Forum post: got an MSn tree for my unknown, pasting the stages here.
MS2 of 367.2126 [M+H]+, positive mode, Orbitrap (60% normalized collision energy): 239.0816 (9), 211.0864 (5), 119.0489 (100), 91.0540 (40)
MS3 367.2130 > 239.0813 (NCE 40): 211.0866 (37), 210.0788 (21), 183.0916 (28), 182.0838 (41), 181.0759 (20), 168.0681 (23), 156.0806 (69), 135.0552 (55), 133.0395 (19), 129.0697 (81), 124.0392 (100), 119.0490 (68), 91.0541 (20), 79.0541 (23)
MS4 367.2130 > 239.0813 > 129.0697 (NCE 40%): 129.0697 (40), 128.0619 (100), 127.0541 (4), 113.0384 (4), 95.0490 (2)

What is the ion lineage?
C21H27N4O2+ -(C7H16N2)-> C14H11N2O2+
formula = C21H26N4O2
smiles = CCNC(=O)c1ccc(NCc2cccc(C(=O)N3CCCCC3)c2)nc1
